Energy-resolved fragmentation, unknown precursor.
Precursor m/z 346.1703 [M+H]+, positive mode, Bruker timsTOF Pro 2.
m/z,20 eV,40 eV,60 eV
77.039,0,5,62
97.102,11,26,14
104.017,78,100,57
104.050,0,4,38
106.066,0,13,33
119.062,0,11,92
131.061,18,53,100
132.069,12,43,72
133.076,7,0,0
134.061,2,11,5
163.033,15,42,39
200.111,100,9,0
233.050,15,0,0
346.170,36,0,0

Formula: C17H23N5OS
Smiles: S(CC(=O)NC1CCCCC1C)Cc1nnnn1-c1ccccc1
